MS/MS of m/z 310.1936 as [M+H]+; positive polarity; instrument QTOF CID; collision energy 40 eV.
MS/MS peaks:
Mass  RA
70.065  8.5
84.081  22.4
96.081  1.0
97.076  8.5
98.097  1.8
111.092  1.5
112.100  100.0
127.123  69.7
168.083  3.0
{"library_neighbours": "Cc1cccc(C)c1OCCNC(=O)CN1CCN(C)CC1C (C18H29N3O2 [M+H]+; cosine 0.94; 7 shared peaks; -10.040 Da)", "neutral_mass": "309.1853", "formula": "C16H24FN3O2", "fragments": "168.083 C9H11FNO+; 127.123 C7H15N2+; 112.100 C6H12N2+; 97.076 C5H9N2+; 84.081 C5H10N+; 70.065 C4H8N+", "smiles": "CC1CN(C)CCN1CC(=O)NCCOc1cccc(F)c1"}
